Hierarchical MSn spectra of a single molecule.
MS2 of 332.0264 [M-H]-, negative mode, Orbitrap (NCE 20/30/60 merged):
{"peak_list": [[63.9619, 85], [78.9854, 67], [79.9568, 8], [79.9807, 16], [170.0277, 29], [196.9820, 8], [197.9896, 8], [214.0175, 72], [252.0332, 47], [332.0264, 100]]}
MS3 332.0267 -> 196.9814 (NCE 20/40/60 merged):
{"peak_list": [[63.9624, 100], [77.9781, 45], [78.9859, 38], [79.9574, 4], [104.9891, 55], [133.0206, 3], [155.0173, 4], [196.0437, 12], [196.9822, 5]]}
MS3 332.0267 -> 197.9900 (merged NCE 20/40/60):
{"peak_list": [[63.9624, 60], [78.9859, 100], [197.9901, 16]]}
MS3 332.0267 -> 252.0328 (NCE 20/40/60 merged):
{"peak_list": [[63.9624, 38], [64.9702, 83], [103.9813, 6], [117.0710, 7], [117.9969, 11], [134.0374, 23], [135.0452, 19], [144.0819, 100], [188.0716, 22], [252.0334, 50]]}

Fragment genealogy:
C12H14NO6S2- -(C8H7O2)-> C4H7NO4S2-
C12H14NO6S2- -(C8H6O2)-> C4H8NO4S2-
C12H14NO6S2- -(CH4O2S)-> C11H10NO4S-
Q: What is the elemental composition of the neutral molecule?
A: C12H15NO6S2
Q: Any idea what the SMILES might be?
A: O=C(O)c1ccc(CS(=O)(=O)NC2CCS(=O)(=O)C2)cc1
